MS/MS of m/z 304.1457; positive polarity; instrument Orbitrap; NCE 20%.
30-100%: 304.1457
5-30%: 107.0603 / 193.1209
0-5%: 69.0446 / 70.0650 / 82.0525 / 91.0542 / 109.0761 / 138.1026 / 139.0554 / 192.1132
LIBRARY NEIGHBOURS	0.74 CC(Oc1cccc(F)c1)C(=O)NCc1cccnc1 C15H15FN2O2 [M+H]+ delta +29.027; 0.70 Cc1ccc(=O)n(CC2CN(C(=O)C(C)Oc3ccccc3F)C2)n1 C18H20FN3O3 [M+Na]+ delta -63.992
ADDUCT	[M+H]+
FORMULA	C16H18FN3O2
SMILES	CC(Oc1ccccc1F)C(=O)N1CC(Cn2ccnc2)C1
NAME	2-(2-fluorophenoxy)-1-{3-[(1H-imidazol-1-yl)methyl]azetidin-1-yl}propan-1-one
